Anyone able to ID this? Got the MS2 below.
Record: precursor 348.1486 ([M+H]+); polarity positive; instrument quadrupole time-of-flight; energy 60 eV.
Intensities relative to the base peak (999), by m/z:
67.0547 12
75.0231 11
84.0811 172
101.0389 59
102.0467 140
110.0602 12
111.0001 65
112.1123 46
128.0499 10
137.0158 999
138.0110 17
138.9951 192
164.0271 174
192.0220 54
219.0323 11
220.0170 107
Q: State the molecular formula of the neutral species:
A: C18H22ClN3O2
Q: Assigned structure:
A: CN(C)C1CCCC1NC(=O)Cc1coc(-c2ccc(Cl)cc2)n1
